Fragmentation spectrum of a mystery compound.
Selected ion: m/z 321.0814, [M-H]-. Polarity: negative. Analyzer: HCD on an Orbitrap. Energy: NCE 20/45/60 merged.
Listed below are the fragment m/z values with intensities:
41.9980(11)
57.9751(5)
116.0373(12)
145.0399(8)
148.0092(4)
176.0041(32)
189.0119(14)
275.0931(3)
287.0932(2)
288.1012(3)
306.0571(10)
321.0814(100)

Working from [M-H]-: M = 321.0814 + 1.0073 = 322.0887 Da.
Got 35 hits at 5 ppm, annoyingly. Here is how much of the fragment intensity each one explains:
C17H14N4OS -0.5 ppm, 100%
C9H16ClFN8S -1.4 ppm, 89%
C14H15FN4O2S -4.0 ppm, 100%
Result: C17H14N4OS (-0.5 ppm, RDBE 13). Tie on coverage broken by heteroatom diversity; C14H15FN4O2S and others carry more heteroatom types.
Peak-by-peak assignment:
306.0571 C16H10N4OS-, loss of a methyl radical (CH3)
189.0119 C9H5N2OS-, loss of C8H8N2
176.0041 C8H4N2OS-, loss of C9H9N2
116.0373 C7H4N2-, loss of C10H9N2OS
41.9980 CNO-, loss of C16H13N3S; cyanate
Assign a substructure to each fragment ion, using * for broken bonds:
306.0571 *n1c(CSc2nc(=O)c3ccccc3[nH]2)nc2ccccc21
189.0119 *CSc1nc(=O)c2ccccc2[nH]1
176.0041 *Sc1nc(=O)c2ccccc2[nH]1
116.0373 *c1nc2ccccc2n1*
The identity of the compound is [nH]1c(SCc2nc3ccccc3n2C)nc(=O)c2ccccc12, formula C17H14N4OS.
